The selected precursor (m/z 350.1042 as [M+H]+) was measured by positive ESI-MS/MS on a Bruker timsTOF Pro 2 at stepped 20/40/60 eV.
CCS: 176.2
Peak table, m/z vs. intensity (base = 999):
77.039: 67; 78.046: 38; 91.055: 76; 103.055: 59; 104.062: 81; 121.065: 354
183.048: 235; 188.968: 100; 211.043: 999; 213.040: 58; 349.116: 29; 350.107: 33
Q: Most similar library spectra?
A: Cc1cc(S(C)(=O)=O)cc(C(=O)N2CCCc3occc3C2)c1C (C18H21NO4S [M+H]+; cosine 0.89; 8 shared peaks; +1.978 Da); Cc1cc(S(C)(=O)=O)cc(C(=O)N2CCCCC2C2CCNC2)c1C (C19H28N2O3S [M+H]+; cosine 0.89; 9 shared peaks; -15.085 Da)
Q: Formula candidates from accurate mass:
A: C14H17F2NO7 (-1.1 ppm), C15H18F3NO3S (+2.8 ppm), C11H25FNO4PS2 (+6.5 ppm), C9H19Cl2F2N7O (-7.7 ppm), C13H17F6NOS (+9.8 ppm); 89 CHNOPSFCl formulas within 10 ppm
Q: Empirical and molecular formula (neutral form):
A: C15H18F3NO3S
Q: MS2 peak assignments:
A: 211.043 C10H11O3S+, 104.062 C8H8+, 103.055 C8H7+, 77.039 C6H5+
Q: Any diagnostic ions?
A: 77.039 = phenyl
Q: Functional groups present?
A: amide; sulfone; benzene ring; trifluoromethyl
Q: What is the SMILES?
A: Cc1cc(S(C)(=O)=O)cc(C(=O)N(CC(F)(F)F)C2CC2)c1C
